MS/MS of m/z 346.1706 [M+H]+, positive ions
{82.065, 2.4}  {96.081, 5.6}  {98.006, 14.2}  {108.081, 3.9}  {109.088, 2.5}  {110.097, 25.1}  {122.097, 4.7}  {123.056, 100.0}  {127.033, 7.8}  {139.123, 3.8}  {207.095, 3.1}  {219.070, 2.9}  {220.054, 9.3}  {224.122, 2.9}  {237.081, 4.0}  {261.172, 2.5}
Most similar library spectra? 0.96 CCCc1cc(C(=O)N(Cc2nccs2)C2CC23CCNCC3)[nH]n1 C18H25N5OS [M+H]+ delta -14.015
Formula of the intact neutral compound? C17H23N5OS
Which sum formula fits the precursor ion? C17H24N5OS+
Which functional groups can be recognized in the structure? amide, secondary amine, piperidine, pyrazole, thiazole
Enter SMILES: CCc1cc(C(=O)N(Cc2nccs2)C2CC23CCNCC3)n[nH]1
MS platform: Bruker timsTOF Pro 2
CE: 40 eV
CCS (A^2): 182.9
